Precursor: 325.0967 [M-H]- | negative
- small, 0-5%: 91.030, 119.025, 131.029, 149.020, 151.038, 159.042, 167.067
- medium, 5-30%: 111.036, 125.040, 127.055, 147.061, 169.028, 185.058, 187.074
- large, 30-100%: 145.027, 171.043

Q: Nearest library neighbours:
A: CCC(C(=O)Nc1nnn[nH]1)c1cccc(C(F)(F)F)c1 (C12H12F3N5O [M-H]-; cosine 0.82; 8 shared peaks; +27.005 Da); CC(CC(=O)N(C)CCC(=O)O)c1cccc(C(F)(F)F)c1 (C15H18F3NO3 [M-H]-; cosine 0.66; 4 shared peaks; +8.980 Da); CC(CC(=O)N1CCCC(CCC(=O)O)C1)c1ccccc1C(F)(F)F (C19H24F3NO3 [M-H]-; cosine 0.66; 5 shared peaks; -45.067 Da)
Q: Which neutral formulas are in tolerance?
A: C16H14F4N2O (-0.8 ppm), C19H13F3N2 (+2.7 ppm), C21H14N2O2 (-4.8 ppm); 63 CHNOPSFCl formulas within 10 ppm
Q: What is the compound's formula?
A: C16H14F4N2O
Q: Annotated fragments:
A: 171.043 C9H6F3-; 145.027 C7H4F3-; 127.055 C10H7-; 125.040 C10H5-; 111.036 C5H4FN2-
Q: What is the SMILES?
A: c1cc(C(CC)C(=O)Nc2ccncc2F)cc(C(F)(F)F)c1
Q: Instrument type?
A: Bruker timsTOF Pro 2
Q: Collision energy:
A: 60 eV
Q: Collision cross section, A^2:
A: 172.9
